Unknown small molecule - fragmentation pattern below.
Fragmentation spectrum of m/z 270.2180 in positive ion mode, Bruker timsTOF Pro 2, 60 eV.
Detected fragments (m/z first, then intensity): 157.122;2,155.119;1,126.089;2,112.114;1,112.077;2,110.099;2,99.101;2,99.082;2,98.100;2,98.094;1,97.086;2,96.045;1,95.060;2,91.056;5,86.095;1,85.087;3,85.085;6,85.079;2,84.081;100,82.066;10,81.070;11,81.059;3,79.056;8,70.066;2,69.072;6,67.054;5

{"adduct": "[M+H]+", "formula": "C14H27N3O2", "smiles": "CC(NC(=O)N1CCC(CN(C)C)C1)C1CCOC1", "name": "3-[(dimethylamino)methyl]-N-[1-(oxolan-3-yl)ethyl]pyrrolidine-1-carboxamide"}
